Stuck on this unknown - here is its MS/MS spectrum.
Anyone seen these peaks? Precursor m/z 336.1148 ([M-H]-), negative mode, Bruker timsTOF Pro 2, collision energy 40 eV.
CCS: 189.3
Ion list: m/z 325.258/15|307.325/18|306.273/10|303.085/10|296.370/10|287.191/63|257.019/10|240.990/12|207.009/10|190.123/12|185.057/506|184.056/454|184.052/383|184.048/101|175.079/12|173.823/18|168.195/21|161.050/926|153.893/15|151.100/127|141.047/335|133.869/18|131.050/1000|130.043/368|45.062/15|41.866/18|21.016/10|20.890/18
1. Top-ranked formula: C19H16FN3O2
2. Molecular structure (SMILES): O=C(NC1CCc2ccc(O)cc21)c1c[nH]nc1-c1ccccc1F
